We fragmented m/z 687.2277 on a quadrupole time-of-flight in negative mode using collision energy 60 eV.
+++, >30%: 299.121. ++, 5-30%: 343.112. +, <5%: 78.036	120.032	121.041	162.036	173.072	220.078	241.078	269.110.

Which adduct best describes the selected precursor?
[2M-H]-
Neutral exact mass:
344.1172
Candidate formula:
C18H17FN2O4
Looking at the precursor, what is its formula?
C36H33F2N4O8-
Note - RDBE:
11
Molecule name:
4-{[4-(3-fluorophenyl)oxan-4-yl]carbamoyl}pyridine-2-carboxylic acid
Candidate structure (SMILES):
O=C(NC1(c2cccc(F)c2)CCOCC1)c1ccnc(C(=O)O)c1
